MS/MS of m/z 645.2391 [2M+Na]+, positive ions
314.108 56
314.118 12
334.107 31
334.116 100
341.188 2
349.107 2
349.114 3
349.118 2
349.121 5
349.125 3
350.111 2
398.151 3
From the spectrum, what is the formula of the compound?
C15H16F3N3O
MS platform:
Bruker timsTOF Pro 2
Collision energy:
40 eV
CCS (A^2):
247.1
